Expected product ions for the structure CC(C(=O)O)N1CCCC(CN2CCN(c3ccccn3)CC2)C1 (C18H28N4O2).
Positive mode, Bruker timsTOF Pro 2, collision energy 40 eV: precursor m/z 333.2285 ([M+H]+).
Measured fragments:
M (5–30 %)	147.092 [C9H11N2+]	176.119 [C10H14N3+]	88.076 [C4H10NO+]	178.135 [C10H16N3+]	119.061 [C7H7N2+]
S (> 30 %)	121.076 [C7H9N2+]	170.118 [C9H16NO2+]	116.071 [C5H10NO2+]
